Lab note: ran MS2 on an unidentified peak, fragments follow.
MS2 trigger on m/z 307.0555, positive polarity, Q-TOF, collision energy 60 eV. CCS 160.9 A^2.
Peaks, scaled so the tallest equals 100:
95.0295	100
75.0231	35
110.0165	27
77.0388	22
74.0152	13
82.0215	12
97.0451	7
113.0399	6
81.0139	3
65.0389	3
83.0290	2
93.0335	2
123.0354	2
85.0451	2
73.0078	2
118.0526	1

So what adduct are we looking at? [M+H]+
Formula, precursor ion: C14H12FN2O3S+
List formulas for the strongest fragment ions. 110.0165 C6H3FO+, 95.0295 C6H4F+, 75.0231 C6H3+
The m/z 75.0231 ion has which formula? C6H3+
Assigned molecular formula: C14H11FN2O3S
Proposed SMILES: COc1cc(F)ccc1S(=O)(=O)n1cnc2ccccc21
Molecule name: 1-(4-fluoro-2-methoxybenzenesulfonyl)-1H-1,3-benzodiazole
